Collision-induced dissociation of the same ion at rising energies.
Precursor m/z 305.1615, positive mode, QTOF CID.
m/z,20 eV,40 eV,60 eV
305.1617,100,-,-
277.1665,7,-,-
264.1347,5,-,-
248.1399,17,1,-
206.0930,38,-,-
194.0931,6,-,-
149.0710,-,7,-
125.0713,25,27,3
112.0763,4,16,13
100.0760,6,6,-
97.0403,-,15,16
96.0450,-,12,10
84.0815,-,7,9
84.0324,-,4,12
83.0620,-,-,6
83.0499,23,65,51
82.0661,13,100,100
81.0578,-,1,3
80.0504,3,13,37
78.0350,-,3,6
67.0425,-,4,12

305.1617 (C15H21N4O3+) is most intense at low collision energy but is overtaken by 82.0661 (C5H8N+) at high collision energy.
Q: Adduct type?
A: [M+H]+
Q: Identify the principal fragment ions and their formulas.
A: 206.0930 C10H12N3O2+, 125.0713 C6H9N2O+, 112.0763 C6H10NO+, 97.0403 C4H5N2O+, 96.0450 C5H6NO+, 84.0324 C3H4N2O+, 83.0499 C5H7O+, 82.0661 C5H8N+
Q: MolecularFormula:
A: C15H20N4O3
Q: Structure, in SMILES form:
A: Cc1nonc1CC(=O)NC1C2CN(C(=O)C3(C)CC3)CC21
